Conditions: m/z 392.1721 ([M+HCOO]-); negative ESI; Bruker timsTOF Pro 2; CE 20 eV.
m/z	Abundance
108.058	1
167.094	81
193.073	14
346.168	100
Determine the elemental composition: C17H22FN5O2
Please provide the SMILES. CNC(=O)Cn1nc(NC(=O)NC(C)c2ccc(F)cc2C)cc1C
What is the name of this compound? 2-[3-({[(1S)-1-(4-fluoro-2-methylphenyl)ethyl]carbamoyl}amino)-5-methyl-1H-pyrazol-1-yl]-N-methylacetamide
